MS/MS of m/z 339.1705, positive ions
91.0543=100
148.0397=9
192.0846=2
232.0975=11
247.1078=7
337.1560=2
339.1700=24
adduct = [M+H]+
formula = C20H22N2O3
smiles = O(Cc1ccccc1)CC1CCN(C(=O)c2ccc(C(N)=O)cc2)C1
instrument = Bruker timsTOF Pro 2
collision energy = 20 eV
ccs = 180.3
